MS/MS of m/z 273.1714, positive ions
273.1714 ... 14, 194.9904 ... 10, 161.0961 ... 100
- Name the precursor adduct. [M+H]+
- Neutral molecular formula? C15H20N4O
- What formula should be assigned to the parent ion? C15H21N4O+
- Detected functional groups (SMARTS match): amide; benzene ring
- SMILES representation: CN(Cc1ncn[nH]1)C(=O)c1ccccc1C(C)(C)C
- Instrument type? Orbitrap ID-X
- Energy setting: NCE 15%
